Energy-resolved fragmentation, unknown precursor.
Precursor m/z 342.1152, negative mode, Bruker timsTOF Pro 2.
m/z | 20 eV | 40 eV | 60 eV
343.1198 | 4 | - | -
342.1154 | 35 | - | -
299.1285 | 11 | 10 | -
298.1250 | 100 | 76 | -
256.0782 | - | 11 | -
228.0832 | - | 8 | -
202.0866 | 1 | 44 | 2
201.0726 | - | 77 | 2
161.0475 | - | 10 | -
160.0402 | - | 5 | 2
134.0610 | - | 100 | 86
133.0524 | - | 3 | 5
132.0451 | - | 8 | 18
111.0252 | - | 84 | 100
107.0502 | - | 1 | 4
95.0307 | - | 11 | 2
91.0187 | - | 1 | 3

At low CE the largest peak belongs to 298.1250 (C18H17FNO2-); by high CE, 111.0252 (C6H4FO-) is largest.
ADDUCT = [M-H]-
FRAGMENTS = 298.1250 C18H17FNO2-; 256.0782 C15H11FNO2-; 202.0866 C12H12NO2-; 201.0726 C13H10FO-; 161.0475 C9H7NO2-; 134.0610 C8H8NO-; 132.0451 C8H6NO-; 111.0252 C6H4FO-
FORMULA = C19H18FNO4
SMILES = Cc1cc(CNC(=O)C2(C(=O)O)CC2)ccc1Oc1ccc(F)cc1
